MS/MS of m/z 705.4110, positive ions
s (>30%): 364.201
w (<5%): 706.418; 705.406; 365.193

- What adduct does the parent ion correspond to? [2M+Na]+
- Give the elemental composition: C20H27N3O2
- Instrument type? Bruker timsTOF Pro 2
- Collision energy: 20 eV
- CCS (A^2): 268.4
